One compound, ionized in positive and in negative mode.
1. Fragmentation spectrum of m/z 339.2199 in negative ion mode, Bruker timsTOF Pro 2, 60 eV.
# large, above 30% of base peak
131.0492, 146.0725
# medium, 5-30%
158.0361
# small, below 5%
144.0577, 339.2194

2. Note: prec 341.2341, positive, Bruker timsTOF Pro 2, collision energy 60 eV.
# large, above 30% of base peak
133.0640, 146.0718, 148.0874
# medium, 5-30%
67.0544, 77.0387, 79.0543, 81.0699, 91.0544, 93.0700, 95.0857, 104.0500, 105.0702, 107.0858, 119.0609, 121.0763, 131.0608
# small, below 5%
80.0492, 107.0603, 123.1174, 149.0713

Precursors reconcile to 340.2272 from 339.2199 as [M-H]-; 340.2268 from 341.2341 as [M+H]+.
Q: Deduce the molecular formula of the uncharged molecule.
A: C20H28N4O
Q: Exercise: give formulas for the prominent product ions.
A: from the [M+H]+ precursor, 148.0874 C8H10N3+, 146.0718 C8H8N3+, 133.0640 C9H9O+, 91.0544 C7H7+, 79.0543 C6H7+
Q: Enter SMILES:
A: Cn1ncc2ccc(NC(=O)CC3CCC4(CCNCC4)CC3)cc21
Q: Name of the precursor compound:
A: 2-{3-azaspiro[5.5]undecan-9-yl}-N-(1-methyl-1H-indazol-6-yl)acetamide
